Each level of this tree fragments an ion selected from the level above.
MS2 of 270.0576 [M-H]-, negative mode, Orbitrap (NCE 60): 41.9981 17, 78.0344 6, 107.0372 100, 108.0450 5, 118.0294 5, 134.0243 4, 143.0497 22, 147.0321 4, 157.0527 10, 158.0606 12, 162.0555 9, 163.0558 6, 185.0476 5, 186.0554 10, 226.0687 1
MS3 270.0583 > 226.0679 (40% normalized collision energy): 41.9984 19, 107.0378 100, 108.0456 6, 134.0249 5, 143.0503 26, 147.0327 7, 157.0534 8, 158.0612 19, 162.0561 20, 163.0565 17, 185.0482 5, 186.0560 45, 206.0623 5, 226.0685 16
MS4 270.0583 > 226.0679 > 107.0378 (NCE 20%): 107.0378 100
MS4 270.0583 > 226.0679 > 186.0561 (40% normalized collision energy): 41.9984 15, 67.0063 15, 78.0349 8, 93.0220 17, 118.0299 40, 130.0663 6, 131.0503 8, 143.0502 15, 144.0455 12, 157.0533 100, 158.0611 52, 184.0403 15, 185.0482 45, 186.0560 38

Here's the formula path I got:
C12H10F2NO4- -(CO2)-> C11H10F2NO2- -(C5H5F2O)-> C6H5NO-
C12H10F2NO4- -(CO2)-> C11H10F2NO2- -(F2H2)-> C11H8NO2-
formula	C12H11F2NO4
smiles	O=C(O)c1cc(NC(=O)C2CC(F)(F)C2)ccc1O
name	5-(3,3-difluorocyclobutaneamido)-2-hydroxybenzoic acid
